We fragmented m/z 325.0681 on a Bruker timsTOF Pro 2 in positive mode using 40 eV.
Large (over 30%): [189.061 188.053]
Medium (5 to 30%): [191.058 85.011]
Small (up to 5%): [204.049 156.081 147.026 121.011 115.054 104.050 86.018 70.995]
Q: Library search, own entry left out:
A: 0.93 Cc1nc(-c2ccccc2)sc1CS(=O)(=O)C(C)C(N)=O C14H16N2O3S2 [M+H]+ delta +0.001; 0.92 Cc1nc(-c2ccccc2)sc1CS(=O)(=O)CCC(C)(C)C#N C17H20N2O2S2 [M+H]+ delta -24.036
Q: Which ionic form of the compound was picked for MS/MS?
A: [M+H]+
Q: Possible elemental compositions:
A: C22H12OS (-0.2 ppm), C14H16N2O3S2 (+1.8 ppm), C7H5F5N10 (-3.3 ppm), C8H18FO10P (-4.1 ppm), C8H16ClF3N4O2S (-8.1 ppm); 91 CHNOPSFCl formulas within 10 ppm
Q: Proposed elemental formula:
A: C14H16N2O3S2
Q: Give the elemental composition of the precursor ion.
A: C14H17N2O3S2+
Q: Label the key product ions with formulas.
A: 189.061 C11H11NS+; 188.053 C11H10NS+
Q: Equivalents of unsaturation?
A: 8
Q: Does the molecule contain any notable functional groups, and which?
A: amide, sulfone, benzene ring, thiazole
Q: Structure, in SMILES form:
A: CNC(=O)CS(=O)(=O)Cc1sc(-c2ccccc2)nc1C
Q: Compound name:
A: N-methyl-2-[(4-methyl-2-phenyl-1,3-thiazol-5-yl)methanesulfonyl]acetamide
